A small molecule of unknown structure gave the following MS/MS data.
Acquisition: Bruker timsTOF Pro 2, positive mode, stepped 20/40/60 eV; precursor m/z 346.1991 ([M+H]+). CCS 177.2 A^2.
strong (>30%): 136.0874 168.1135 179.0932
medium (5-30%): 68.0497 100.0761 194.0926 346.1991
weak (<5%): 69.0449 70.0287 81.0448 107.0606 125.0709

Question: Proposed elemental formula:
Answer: C16H23N7O2
Question: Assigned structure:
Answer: Cc1nc2n(n1)CCCC2NC(=O)N1CCOC(Cn2cccn2)C1
